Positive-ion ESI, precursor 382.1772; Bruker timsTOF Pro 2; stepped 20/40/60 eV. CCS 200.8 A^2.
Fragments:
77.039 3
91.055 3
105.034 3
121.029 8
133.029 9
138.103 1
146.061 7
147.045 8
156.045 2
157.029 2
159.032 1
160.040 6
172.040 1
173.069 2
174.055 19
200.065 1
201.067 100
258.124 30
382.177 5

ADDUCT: [M+H]+
NEUTRAL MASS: 381.1689
PRECURSOR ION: C21H24N3O4+
FRAGMENTS: 258.124 C14H16N3O2+, 201.067 C11H9N2O2+, 174.055 C10H8NO2+, 147.045 C9H7O2+, 146.061 C9H8NO+, 133.029 C8H5O2+, 121.029 C7H5O2+, 91.055 C7H7+
DIAGNOSTIC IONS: 105.034 = benzoyl, 77.039 = phenyl
FORMULA: C21H23N3O4
RDBE: 12
GROUPS: amide, methoxy, benzene ring, pyrazole
NAME: N-[2-(4-methoxyphenoxy)propyl]-2-[(1-methyl-1H-pyrazol-4-yl)oxy]benzamide
SMILES: COc1ccc(OC(C)CNC(=O)c2ccccc2Oc2cnn(C)c2)cc1
